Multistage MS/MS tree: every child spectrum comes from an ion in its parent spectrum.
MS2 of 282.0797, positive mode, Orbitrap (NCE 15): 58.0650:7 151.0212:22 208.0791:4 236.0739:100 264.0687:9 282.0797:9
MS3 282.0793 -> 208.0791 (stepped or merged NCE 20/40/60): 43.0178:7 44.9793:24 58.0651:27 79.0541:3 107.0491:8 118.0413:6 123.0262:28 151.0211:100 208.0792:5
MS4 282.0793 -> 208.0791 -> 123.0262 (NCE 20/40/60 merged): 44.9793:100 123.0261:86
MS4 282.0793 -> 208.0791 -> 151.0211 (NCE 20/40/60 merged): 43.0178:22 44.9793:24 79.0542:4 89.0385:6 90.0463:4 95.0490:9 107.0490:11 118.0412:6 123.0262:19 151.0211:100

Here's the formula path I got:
C13H16NO4S+ -(C2H2O3)-> C11H14NOS+ -(C4H7NO)-> C7H7S+
C13H16NO4S+ -(C2H2O3)-> C11H14NOS+ -(C3H7N)-> C8H7OS+
- How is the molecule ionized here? [M+H]+
- So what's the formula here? C13H15NO4S
- Candidate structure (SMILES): CC(C)(NC(=O)C1CSc2ccccc2O1)C(=O)O
